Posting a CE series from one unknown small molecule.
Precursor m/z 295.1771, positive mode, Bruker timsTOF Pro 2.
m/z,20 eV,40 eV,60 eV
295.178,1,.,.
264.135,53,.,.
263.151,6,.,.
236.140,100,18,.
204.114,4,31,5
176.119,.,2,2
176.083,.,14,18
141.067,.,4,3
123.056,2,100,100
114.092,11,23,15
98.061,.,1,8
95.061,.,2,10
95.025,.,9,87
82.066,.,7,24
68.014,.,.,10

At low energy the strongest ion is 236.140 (C12H18N3O2+), but at high energy 123.056 (C6H7N2O+) outgrows it.
Adduct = [M+H]+
Fragments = 264.135 C13H18N3O3+; 236.140 C12H18N3O2+; 204.114 C11H14N3O+; 176.083 C9H10N3O+; 123.056 C6H7N2O+; 114.092 C6H12NO+; 95.025 C4H3N2O+; 82.066 C5H8N+
Formula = C14H22N4O3
Smiles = CCn1ccnc1C(=O)N1CCCC1(COC)C(=O)NC
